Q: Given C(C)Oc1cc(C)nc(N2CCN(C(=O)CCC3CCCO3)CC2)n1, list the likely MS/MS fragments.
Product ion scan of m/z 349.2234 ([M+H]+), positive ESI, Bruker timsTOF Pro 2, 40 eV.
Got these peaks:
Big peaks, >30%: 81.0698 [C6H9+] / 85.0283 [C4H5O2+] / 127.0757 [C7H11O2+] / 152.0825 [C7H10N3O+] / 180.1139 [C9H14N3O+] / 223.1559 [C11H19N4O+]
Mid-size peaks, 5-30%: 178.0977 [C9H12N3O+] / 195.1243 [C9H15N4O+]
CCS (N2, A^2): 182.8
